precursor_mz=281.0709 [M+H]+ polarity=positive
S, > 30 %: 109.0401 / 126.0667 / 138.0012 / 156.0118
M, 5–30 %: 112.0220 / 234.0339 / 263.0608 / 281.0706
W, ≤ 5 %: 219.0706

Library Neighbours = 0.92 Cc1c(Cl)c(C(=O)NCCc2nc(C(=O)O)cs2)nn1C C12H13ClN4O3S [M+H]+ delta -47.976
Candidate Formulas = C6H15F3N4OS2 (-1.1 ppm), C11H12N4O3S (+2.2 ppm), C10H14ClFN2O4 (+3.6 ppm), C10H17ClN2O3S (-4.3 ppm), C8H11ClF2N6O (-5.2 ppm); 42 CHNOPSFCl formulas within 10 ppm
Formula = C11H12N4O3S
Fragments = 156.0118 C6H6NO2S+, 138.0012 C6H4NOS+, 126.0667 C5H8N3O+
Smiles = Cc1cc(C(=O)NCCc2nc(C(=O)O)cs2)n[nH]1
Name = 2-{2-[(5-methyl-1H-pyrazol-3-yl)formamido]ethyl}-1,3-thiazole-4-carboxylic acid
Instrument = Bruker timsTOF Pro 2
Collision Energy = 20 eV
Ccs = 161.4
